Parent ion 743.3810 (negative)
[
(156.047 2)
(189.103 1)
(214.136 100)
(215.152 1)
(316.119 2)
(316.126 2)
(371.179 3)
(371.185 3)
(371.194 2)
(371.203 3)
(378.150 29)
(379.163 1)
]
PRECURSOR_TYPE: [2M-H]-. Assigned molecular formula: C23H24N4O. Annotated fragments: 214.136 C13H16N3-. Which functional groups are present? amide; benzene ring; indole; piperidine; imidazole. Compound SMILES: Cc1ccc2[nH]c(C3CCCN(C(=O)Cc4c[nH]c5ccccc45)C3)nc2c1. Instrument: Bruker timsTOF Pro 2. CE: 60 eV. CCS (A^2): 264.0.
